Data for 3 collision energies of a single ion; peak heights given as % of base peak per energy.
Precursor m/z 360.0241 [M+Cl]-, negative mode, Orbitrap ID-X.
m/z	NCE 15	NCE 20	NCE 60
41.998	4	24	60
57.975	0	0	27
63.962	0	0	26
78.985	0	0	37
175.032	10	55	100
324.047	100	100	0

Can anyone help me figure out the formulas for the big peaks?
324.047 C13H14N3O3S2-; 41.998 CNO-
Candidate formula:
C13H15N3O3S2
What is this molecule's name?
3-(2-methanesulfonylethyl)-1-(3-phenyl-1,2-thiazol-5-yl)urea
Tentative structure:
N(C(=O)NCCS(C)(=O)=O)c1cc(-c2ccccc2)ns1
